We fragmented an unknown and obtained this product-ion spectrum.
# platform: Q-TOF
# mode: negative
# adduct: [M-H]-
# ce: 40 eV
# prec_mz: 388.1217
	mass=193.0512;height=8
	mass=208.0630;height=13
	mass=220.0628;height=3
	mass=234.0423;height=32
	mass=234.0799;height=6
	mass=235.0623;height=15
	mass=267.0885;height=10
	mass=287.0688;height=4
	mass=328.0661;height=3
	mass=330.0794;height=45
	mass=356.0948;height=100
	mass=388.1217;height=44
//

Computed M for [M-H]-: 388.1217 + 1.0073 = 389.1290
Taking C21H16FN5O2 from the 118 candidates at 10 ppm (+0.4 ppm error, RDBE 16).
My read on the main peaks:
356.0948 C20H11FN5O-, loss of methanol (CH4O)
330.0794 C18H9FN5O-, loss of C3H6O
328.0661 C18H7FN5O-, loss of C3H8O
267.0885 C14H11N4O2-, loss of C7H4FN
235.0623 C13H7N4O-, loss of C8H8FNO
234.0423 C12H4N5O-, loss of C9H11FO
220.0628 C12H6N5-, loss of C9H9FO2
208.0630 C11H6N5-, loss of C10H9FO2
193.0512 C11H5N4-, loss of C10H10FNO2
Q: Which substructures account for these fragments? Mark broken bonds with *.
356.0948 *CCn1c(NC(=O)c2ccc(F)cc2)c(C#N)c2nc3ccccc3nc21
330.0794 *n1c(NC(=O)c2ccc(F)cc2)c(C#N)c2nc3ccccc3nc21
328.0661 *n1c(NC(=O)c2ccc(F)cc2)c(C#N)c2nc3ccccc3nc21
267.0885 *C(=O)Nc1c(*)c2nc3ccccc3nc2n1CCOC
Pretty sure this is N-[3-cyano-1-(2-methoxyethyl)-1H-pyrrolo[2,3-b]quinoxalin-2-yl]-4-fluorobenzamide, C21H16FN5O2, SMILES c1cccc2nc3c(nc12)c(C#N)c(NC(=O)c1ccc(F)cc1)n3CCOC.
